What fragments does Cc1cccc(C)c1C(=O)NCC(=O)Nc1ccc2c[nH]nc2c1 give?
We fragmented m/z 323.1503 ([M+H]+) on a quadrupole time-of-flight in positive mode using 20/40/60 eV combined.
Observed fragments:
Abundant, above 30% of base peak:
133.065 [C9H9O+], 105.070 [C8H9+]
Less abundant, 5-30%:
79.055, 77.039 [C6H5+], 103.055 [C8H7+]
Low abundance, below 5%:
190.086 [C11H12NO2+]
Collision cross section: 186.9
